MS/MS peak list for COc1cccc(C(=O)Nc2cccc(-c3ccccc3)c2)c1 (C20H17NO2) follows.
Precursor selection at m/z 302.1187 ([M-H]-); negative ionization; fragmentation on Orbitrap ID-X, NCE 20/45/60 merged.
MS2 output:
41.9980	4
92.0261	19
95.0132	3
108.0210	5
286.0868	3
287.0951	8
302.1186	100
